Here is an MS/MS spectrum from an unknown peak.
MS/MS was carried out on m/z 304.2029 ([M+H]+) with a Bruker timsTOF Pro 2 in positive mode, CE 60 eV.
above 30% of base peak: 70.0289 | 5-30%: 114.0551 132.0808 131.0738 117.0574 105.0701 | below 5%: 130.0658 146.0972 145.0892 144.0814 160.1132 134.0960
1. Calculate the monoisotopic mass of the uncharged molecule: 303.1947
2. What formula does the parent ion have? C17H26N3O2+
3. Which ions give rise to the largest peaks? 146.0972 C10H12N+, 132.0808 C9H10N+, 131.0738 C9H9N+, 130.0658 C9H8N+, 117.0574 C8H7N+, 114.0551 C5H8NO2+, 105.0701 C8H9+, 70.0289 C3H4NO+
4. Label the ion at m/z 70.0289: C3H4NO+
5. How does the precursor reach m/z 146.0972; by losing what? C7H14N2O2
6. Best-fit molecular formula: C17H25N3O2
7. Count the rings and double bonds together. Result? 7
8. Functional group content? aniline nitrogen, urea, benzene ring, piperazine, morpholine
9. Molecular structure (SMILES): C(=O)(N1CCOCC1)N1CCN(c2c(C)cccc2C)CC1
